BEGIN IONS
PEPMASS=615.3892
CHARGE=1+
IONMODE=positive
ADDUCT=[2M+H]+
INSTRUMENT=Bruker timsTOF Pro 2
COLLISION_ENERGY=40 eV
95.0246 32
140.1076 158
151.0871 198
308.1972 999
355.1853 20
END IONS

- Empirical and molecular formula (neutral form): C16H25N3O3
- Give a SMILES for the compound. c1c(C(=O)N2CCCCC2CCC(=O)O)cnn1C(C)(C)C
